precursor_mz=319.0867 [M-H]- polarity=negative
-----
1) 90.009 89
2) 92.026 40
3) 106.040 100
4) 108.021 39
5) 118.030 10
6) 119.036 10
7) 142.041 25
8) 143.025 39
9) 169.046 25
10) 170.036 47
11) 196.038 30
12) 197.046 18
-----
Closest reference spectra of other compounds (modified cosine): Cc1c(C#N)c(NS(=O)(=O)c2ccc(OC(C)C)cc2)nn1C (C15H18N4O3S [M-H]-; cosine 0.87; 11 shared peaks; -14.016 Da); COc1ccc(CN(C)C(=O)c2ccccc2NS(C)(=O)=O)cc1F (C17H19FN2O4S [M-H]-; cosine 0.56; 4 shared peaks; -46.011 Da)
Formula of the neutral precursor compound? C14H16N4O3S
Peak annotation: 119.036 C5H3N4-; 106.040 C5H4N3-; 92.026 C4H2N3-; 90.009 C4N3-
Give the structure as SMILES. CC(C)Oc1ccc(S(=O)(=O)Nc2nn(C)cc2C#N)cc1
Which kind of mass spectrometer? Bruker timsTOF Pro 2
CE: 60 eV
Collision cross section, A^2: 191.9
